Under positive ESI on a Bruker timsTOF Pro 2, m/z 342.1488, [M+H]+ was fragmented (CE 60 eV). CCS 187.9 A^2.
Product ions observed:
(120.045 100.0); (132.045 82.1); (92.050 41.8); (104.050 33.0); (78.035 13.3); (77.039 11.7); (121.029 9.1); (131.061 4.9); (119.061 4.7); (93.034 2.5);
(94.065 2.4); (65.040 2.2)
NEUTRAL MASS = 341.1409
FORMULA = C15H23N3O4S
SMILES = CC(C)OCC(=O)Nc1ccc(C(=O)N=S(C)(=O)N(C)C)cc1
NAME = N-[(dimethylamino)(methyl)oxo-lambda6-sulfanylidene]-4-[2-(propan-2-yloxy)acetamido]benzamide
